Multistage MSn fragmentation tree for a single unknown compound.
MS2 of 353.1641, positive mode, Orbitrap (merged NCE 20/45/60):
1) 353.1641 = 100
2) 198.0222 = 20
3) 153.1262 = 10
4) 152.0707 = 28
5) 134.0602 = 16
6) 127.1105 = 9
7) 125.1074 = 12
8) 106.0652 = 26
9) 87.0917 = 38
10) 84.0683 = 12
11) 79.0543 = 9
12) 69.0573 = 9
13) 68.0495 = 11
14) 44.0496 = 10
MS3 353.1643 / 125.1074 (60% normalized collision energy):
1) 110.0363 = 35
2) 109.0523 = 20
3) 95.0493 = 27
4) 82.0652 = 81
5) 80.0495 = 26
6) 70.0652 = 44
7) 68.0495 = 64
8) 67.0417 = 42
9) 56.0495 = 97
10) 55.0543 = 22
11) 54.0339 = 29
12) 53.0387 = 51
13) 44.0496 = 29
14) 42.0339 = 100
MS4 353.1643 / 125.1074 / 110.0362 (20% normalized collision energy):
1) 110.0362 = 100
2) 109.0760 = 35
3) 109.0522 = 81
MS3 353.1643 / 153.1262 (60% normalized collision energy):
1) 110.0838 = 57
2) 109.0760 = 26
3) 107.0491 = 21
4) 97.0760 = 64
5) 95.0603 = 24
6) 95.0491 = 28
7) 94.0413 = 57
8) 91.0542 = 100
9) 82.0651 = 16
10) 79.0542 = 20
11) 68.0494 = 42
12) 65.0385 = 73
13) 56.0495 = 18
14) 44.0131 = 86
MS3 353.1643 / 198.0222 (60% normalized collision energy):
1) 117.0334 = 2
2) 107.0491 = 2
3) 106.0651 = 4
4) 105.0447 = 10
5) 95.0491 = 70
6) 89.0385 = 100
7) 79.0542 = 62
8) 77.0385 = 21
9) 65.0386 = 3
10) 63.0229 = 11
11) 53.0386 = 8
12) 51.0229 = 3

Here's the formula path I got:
C16H25N4O3S+, minus C9H12N2O3S gives C7H13N2+
C16H25N4O3S+, minus C8H10NO3S gives C8H15N3+
C16H25N4O3S+, minus C8H17N3 gives C8H8NO3S+
ADDUCT	[M+H]+
FORMULA	C16H24N4O3S
SMILES	Cc1ccc(S(=O)(=O)N2CCC(N3CCNCC3)C2)cc1C(N)=O
